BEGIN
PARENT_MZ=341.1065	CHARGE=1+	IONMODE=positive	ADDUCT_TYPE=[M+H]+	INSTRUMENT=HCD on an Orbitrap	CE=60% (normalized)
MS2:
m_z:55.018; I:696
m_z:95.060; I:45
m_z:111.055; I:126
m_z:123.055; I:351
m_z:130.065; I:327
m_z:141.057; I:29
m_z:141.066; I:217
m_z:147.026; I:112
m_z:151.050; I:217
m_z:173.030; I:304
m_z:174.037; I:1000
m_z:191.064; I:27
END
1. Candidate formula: C17H16N4O2S
2. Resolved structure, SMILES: Cc1cc(=O)n(CC(=O)NCc2cccnc2-c2cccs2)cn1
